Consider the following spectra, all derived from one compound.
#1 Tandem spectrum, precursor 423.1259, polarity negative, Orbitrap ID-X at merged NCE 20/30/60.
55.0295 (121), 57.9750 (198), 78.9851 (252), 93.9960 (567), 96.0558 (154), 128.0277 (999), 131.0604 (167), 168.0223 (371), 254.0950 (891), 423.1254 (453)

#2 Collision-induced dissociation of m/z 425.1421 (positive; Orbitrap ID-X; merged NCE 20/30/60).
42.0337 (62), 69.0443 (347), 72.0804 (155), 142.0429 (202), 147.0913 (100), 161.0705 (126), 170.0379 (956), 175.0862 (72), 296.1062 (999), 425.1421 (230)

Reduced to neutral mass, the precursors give 424.1332 from 423.1259 as [M-H]-, 424.1348 from 425.1421 as [M+H]+.
FORMULA	C17H24N6O3S2
FRAGMENTS	from the [M+H]+ precursor, 296.1062 C13H18N3O3S+, 170.0379 C6H8N3OS+, 161.0705 C9H9N2O+, 142.0429 C5H8N3S+, 72.0804 C4H10N+
SMILES	Cc1nnc(SCC(=O)Nc2ccccc2N2CCN(S(C)(=O)=O)CC2)n1C
